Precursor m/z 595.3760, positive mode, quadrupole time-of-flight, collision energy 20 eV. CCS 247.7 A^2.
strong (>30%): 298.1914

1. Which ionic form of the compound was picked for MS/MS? [2M+H]+
2. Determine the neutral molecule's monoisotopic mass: 297.1841
3. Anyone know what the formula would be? C18H23N3O
4. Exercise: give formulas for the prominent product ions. 298.1914 C18H24N3O+
